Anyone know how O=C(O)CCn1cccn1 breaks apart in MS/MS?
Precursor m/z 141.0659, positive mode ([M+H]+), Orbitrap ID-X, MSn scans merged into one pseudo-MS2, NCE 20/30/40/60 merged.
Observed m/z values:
high, >30%: [123.0550 [C6H7N2O+] 69.0445 [C3H5N2+] 55.0177 [C3H3O+]]
mid, 5-30%: [141.0656 [C6H9N2O2+] 73.0282 [C3H5O2+]]
low, <5%: [86.0034 81.0447 [C4H5N2+] 45.0335 [C2H5O+]]
